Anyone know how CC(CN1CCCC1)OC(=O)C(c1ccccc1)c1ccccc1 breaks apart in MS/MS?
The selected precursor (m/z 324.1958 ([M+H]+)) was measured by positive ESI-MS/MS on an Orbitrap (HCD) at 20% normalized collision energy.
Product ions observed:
Mass: 112.1118 324.1960 253.1225 167.0855 130.1225
rel. int.: 999 880 203 121 51
ion: [C7H14N+] [C21H26NO2+] [C17H17O2+] [C13H11+] [C7H16NO+]
